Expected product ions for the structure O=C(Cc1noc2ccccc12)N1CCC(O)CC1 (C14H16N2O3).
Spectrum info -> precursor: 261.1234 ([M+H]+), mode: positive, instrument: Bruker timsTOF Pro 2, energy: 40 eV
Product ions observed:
77.039 19 <C6H5+>; 84.081 28 <C5H10N+>; 102.034 10 <C7H4N+>; 102.092 6 <C5H12NO+>; 104.050 22 <C7H6N+>; 105.034 7 <C7H5O+>; 110.061 2 <C6H8NO+>; 130.040 3; 132.045 100 <C8H6NO+>; 133.029 2; 160.040 26 <C9H6NO2+>
CCS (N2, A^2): 159.7
